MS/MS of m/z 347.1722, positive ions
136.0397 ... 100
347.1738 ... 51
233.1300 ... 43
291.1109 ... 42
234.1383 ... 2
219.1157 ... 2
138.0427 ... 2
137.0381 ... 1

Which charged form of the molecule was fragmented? [M+H]+. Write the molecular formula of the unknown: C17H22N4O4. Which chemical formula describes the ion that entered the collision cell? C17H23N4O4+. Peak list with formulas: 291.1109 C13H15N4O4+; 233.1300 C13H17N2O2+; 136.0397 C7H6NO2+. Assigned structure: COCc1nc(C2CCCCCN2C(=O)c2cccnc2OC)no1. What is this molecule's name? 2-[5-(methoxymethyl)-1,2,4-oxadiazol-3-yl]-1-(2-methoxypyridine-3-carbonyl)azepane. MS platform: Bruker timsTOF Pro 2. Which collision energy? 20 eV. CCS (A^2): 178.6.
